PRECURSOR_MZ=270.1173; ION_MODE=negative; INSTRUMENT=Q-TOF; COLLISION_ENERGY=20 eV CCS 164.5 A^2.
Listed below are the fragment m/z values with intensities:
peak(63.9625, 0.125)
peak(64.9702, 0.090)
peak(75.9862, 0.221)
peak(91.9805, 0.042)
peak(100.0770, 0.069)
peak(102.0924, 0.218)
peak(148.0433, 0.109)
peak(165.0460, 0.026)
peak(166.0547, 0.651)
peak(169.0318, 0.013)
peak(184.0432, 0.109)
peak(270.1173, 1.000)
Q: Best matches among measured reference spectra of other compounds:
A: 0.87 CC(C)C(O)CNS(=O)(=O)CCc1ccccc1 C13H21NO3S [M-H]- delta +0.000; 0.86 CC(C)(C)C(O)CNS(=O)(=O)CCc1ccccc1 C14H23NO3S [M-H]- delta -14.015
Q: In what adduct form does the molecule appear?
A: [M-H]-
Q: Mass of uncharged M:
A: 271.1242
Q: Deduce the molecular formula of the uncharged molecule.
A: C13H21NO3S
Q: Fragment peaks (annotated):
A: 184.0432 C8H10NO2S-; 166.0547 C5H12NO3S-; 148.0433 C5H10NO2S-; 102.0924 C5H12NO-; 100.0770 C5H10NO-; 75.9862 CH2NOS-; 64.9702 HO2S-; 63.9625 O2S-
Q: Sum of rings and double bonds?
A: 4
Q: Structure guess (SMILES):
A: c1ccc(CS(=O)(=O)NCC(O)CCC)c(C)c1
